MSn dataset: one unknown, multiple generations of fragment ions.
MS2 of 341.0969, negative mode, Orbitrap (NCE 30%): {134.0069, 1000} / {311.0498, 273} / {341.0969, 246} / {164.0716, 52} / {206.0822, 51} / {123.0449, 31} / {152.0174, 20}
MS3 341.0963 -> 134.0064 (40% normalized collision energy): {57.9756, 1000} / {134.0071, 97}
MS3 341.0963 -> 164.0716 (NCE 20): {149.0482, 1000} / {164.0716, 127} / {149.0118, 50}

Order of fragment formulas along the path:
C18H17N2O3S- -(C11H13NO3)-> C7H4NS-
C18H17N2O3S- -(C9H7NOS)-> C9H10NO2-
Q: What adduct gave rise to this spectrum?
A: [M-H]-
Q: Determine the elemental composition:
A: C18H18N2O3S
Q: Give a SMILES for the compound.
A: s1cnc2ccc(C(=O)NC(C)c3ccc(OC)c(OC)c3)cc12
